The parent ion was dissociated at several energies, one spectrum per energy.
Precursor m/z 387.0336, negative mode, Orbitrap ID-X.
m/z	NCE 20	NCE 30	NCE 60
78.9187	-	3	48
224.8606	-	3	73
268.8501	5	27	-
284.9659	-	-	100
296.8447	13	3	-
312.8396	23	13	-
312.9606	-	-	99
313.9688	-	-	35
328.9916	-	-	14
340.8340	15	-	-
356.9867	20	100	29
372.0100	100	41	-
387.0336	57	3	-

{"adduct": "[M-H]-", "formula": "C18H17BrN2O3", "smiles": "c1c(Nc2ccnc3ccc(Br)cc23)cc(OC)c(OC)c1OC", "name": "SGC-GAK-1"}
